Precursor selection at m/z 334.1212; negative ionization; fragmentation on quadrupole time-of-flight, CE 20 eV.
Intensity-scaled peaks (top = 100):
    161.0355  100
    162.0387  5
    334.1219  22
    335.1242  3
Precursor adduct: [M-H]-
What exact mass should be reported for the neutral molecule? 335.1281
Parent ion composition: C16H17FN3O4-
Formula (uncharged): C16H18FN3O4
Calc. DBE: 9
Anyone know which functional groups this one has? amide; alcohol; benzene ring; pyrrolidine; pyrimidine
Can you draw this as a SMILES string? O=C(CCn1c(=O)[nH]c(=O)c2ccccc21)N1CC(F)CC1CO
Proper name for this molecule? 1-{3-[(2S,4S)-4-fluoro-2-(hydroxymethyl)pyrrolidin-1-yl]-3-oxopropyl}-1,2,3,4-tetrahydroquinazoline-2,4-dione
